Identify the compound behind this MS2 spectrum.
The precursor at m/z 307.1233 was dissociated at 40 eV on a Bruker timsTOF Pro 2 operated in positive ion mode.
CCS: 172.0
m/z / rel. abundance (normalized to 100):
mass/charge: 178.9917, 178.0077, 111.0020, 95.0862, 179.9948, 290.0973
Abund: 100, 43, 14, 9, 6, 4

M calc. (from [M+H]+): 307.1233 - 1.0073 = 306.1160 Da
Accurate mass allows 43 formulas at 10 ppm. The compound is C14H18N4O2S (+3.2 ppm, 8 rings plus double bonds).
Going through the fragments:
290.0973 C14H16N3O2S+, loss of ammonia (H3N)
178.9917 C7H3N2O2S+, loss of C7H16N2
178.0077 C7H4N3OS+, loss of C7H15NO
95.0862 C7H11+, loss of C7H8N4O2S
The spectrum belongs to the C14H18N4O2S compound NCC1CCCCC1NC(=O)c1cnc2sccn2c1=O.
